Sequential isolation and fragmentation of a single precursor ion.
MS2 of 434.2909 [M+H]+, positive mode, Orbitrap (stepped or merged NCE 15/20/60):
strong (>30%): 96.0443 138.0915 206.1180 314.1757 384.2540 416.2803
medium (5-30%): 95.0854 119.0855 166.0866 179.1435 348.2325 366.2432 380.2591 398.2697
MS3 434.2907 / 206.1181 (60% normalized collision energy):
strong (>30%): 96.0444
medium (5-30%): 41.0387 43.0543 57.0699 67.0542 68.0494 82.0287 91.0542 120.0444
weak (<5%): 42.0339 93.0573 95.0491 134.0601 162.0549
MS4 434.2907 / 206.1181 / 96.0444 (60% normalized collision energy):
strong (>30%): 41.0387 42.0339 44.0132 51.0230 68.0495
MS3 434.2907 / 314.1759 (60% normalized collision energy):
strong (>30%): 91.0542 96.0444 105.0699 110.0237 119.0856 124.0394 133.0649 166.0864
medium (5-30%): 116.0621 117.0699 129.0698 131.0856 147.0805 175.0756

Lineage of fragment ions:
C25H40NO5+, minus C6H16O2 gives C19H24NO3+
{"formula": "C25H39NO5", "name": "Flavichalasine F", "smiles": "CC1=CC2C=C(C)C(C)C3C(CC(C)C)NC(=O)C23C(=O)CC(OC)C(O)C(O)CC1", "reported_from": "Aspergillus flavipes"}
